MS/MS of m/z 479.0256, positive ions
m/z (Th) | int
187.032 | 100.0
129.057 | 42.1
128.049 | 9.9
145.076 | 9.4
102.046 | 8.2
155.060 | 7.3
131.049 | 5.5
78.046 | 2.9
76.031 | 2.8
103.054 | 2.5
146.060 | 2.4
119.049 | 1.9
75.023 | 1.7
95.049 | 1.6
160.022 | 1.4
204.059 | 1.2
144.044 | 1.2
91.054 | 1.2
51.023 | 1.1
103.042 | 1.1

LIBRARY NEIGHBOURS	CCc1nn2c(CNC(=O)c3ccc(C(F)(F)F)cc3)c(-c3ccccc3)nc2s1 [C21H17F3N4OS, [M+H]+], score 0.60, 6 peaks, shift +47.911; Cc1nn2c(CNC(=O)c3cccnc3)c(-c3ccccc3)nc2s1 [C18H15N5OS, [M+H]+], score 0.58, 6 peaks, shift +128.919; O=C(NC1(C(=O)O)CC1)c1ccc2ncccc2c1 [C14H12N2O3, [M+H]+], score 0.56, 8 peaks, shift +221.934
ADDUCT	[M+H]+
FORMULA	C21H17Cl3N4OS
CLASS	Cinnamic acid amides
SMILES	O=C(C=Cc1ccccc1)NC(NC(=S)Nc1cccc2cccnc12)C(Cl)(Cl)Cl
NAME	salubrinal
INSTRUMENT	Orbitrap ID-X, MSn scans merged into one pseudo-MS2
COLLISION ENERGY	merged NCE 15/20/40/60
